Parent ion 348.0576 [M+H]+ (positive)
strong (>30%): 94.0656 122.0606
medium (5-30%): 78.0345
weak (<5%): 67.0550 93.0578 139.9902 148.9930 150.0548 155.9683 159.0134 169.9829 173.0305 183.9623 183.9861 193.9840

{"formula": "C16H14ClN3O2S", "fragments": "122.0606 C7H8NO+; 94.0656 C6H8N+; 93.0578 C6H7N+; 78.0345 C5H4N+", "smiles": "Cc1nc(C2CC2)oc1C(=O)N(C)c1nc2cc(Cl)ccc2s1", "name": "N-(5-chloro-1,3-benzothiazol-2-yl)-2-cyclopropyl-N,4-dimethyl-1,3-oxazole-5-carboxamide", "instrument": "Bruker timsTOF Pro 2", "collision_energy": "60 eV", "ccs": "182.6"}
